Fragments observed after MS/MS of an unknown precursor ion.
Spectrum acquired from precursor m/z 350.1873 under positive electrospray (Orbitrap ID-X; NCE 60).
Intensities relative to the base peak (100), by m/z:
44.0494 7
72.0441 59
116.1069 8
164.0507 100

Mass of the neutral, [M+H]+ basis: 350.1873 - 1.0073 = 349.1800 Da
Elemental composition C18H24FN3O3 (-0.4 ppm, RDBE 8), picked from 21 formulas within 5 ppm.
Peak-by-peak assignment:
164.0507 C9H7FNO+, loss of C9H18N2O2
116.1069 C6H14NO+, loss of C12H11FN2O2
72.0441 C3H6NO+, loss of C15H19FN2O2
44.0494 C2H6N+, loss of C16H19FN2O3
Observed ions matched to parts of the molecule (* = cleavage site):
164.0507 *C1CC(=O)Nc2cc(F)ccc21
116.1069 *N1CCOC(C)(C)C1
72.0441 *CCNC(*)=O
In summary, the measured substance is CC1(C)CN(CCNC(=O)C2CC(=O)Nc3cc(F)ccc32)CCO1, of composition C18H24FN3O3.
